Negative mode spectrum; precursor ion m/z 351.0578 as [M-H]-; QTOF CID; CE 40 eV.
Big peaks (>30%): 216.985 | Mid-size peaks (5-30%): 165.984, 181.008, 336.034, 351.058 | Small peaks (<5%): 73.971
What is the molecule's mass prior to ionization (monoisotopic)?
352.0648
Top-ranked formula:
C16H17ClN2O3S
Enter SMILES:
COc1cccc(C2CC(N(C)C(=O)c3snc(O)c3Cl)C2)c1
